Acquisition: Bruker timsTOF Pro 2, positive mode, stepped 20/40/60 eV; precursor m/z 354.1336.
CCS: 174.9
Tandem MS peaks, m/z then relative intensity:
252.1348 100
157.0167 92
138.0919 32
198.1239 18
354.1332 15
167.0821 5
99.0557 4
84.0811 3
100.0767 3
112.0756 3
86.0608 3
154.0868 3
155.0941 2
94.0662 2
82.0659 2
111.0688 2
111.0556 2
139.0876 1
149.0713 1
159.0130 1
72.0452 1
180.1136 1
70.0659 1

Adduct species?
[M+H]+
The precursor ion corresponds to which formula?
C15H21ClN5O3+
Which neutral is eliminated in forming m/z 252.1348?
C3H3ClN2
Formula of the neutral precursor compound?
C15H20ClN5O3
Ring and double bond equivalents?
8
Which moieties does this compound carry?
amide; pyrazole; aryl chloride
Putative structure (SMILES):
CN(C(=O)CCn1cc(Cl)cn1)C1COCC1Oc1cnn(C)c1
